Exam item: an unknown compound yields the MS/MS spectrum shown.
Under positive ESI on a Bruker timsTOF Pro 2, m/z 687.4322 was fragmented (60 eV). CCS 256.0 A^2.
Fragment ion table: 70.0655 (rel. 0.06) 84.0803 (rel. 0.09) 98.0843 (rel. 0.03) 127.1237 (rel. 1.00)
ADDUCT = [2M+H]+
PRECURSOR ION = C34H51N14O2+
FRAGMENTS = 127.1237 C7H15N2+, 84.0803 C5H10N+, 70.0655 C4H8N+
FORMULA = C17H25N7O
RDBE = 9
GROUPS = amide; tertiary amine; benzene ring; piperazine
SMILES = Cc1ccc(NC(=O)C(C)N2CCN(C)CC2)cc1-n1nnnc1C
